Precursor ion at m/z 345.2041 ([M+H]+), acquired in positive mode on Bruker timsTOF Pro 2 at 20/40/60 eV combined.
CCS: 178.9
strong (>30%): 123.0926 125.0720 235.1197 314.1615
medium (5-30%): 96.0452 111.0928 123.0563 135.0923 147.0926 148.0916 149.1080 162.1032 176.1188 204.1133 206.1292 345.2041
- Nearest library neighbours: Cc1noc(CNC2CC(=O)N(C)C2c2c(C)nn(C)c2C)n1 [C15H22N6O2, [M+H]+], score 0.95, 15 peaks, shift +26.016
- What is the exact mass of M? 344.1961
- Possible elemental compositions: C12H27F3N6S (-0.5 ppm), C17H24N6O2 (+2.2 ppm), C12H30FN4O4P (-5.9 ppm); 38 CHNOPSFCl formulas within 10 ppm
- So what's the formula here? C17H24N6O2
- Annotate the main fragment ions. 314.1615 C16H20N5O2+; 235.1197 C11H15N4O2+; 204.1133 C11H14N3O+; 176.1188 C10H14N3+; 147.0926 C9H11N2+; 125.0720 C6H9N2O+; 123.0926 C7H11N2+; 111.0928 C6H11N2+
- Total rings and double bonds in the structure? 9
- Proposed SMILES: Cc1nn(C)c(C)c1C1C(NCc2nc(C3CC3)no2)CC(=O)N1C
